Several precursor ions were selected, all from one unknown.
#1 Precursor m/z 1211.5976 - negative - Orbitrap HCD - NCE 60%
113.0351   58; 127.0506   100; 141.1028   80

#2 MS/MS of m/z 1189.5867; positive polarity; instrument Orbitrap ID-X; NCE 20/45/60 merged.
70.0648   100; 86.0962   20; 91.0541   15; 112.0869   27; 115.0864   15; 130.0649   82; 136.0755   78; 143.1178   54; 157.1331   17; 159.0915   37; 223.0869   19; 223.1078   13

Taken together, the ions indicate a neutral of 1166.5994 from 1211.5976 as [M+HCOO]-, 1166.5975 from 1189.5867 as [M+Na]+.
{"formula": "C56H78N16O12", "fragments": "from the [M+HCOO]- precursor, 141.1028 C7H13N2O-; 127.0506 C5H7N2O2-", "smiles": "c1cc(CC(NC(=O)C(CO)NC(=O)C(Cc2c[nH]c3ccccc23)NC(=O)C(Cc2cnc[nH]2)NC(=O)C2CCC(=O)N2)C(=O)NC(C)C(=O)NC(CC(C)C)C(=O)NC(CCCN=C(N)N)C(=O)N2CCCC2C(=O)NCC)ccc1O", "name": "Alarelin"}
